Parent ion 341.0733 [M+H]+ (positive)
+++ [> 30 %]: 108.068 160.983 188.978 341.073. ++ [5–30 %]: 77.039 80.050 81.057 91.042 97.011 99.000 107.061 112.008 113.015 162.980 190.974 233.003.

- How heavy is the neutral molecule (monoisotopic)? 340.0648
- Candidate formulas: C15H17ClN2O3S (+3.5 ppm), C9H18ClN6O2PS (+6.5 ppm), C17H18Cl2O3 (+8.0 ppm); 116 CHNOPSFCl formulas within 10 ppm
- Formula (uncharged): C15H17ClN2O3S
- If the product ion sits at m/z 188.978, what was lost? C8H12N2O
- Any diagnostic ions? 77.039 = phenyl
- Structural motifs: sulfonamide; benzene ring; pyridine; aryl chloride
- Proposed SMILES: O=S(=O)(Nc1ncccc1C)c1cc(Cl)c(C)cc1OCC
- Name: 5-chloro-2-ethoxy-4-methyl-N-(3-methylpyridin-2-yl)benzene-1-sulfonamide
- Which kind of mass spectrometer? Bruker timsTOF Pro 2
- Energy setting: 20/40/60 eV combined
- CCS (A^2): 174.6
